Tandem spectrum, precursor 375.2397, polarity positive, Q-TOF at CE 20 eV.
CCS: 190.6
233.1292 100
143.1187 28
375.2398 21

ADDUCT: [M+H]+
FORMULA: C20H30N4O3
FRAGMENTS: 233.1292 C13H17N2O2+, 143.1187 C7H15N2O+
SMILES: COc1ccccc1N1CCC(CNC(=O)N2CCCC(CC(N)=O)C2)C1
